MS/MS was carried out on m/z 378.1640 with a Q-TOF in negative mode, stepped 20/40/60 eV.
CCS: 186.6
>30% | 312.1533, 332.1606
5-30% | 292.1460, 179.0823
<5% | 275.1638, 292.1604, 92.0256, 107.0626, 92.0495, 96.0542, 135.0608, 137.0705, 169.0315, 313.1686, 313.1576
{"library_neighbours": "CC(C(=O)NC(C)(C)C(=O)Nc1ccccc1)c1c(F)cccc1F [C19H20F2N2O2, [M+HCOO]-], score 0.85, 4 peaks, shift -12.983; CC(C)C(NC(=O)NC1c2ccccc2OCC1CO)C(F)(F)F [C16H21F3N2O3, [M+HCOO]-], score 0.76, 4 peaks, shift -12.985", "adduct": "[M+HCOO]-", "neutral_mass": "333.1664", "formula": "C15H22F3N3O2", "precursor_ion": "C16H23F3N3O4-", "smiles": "Cc1noc(C)c1C(C)CNC(=O)N1CC(C)(CC(F)(F)F)C1"}
